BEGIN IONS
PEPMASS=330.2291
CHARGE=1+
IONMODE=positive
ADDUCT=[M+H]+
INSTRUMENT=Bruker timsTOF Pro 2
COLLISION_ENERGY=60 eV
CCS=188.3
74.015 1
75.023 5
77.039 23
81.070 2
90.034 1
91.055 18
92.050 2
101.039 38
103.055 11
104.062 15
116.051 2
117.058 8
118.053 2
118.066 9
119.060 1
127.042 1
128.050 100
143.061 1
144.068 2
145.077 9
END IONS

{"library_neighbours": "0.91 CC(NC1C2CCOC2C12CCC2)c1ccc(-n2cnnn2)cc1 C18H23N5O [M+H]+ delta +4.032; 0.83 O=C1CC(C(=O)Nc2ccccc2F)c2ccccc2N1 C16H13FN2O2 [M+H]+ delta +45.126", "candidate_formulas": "C18H27N5O (+0.8 ppm), C18H35NS2 (+2.2 ppm), C13H27F4N5 (+4.8 ppm), C17H32ClN3O (-4.8 ppm), C18H32FNOS (+9.0 ppm); 12 CHNOPSFCl formulas within 10 ppm", "formula": "C18H27N5O", "precursor_ion": "C18H28N5O+", "diagnostic_ions": "91.055 = benzyl/tropylium, 77.039 = phenyl", "name": "{[2-(propan-2-yl)oxan-3-yl]methyl}({1-[4-(1H-1,2,3,4-tetrazol-1-yl)phenyl]ethyl})amine", "smiles": "CC(NCC1CCCOC1C(C)C)c1ccc(-n2cnnn2)cc1"}
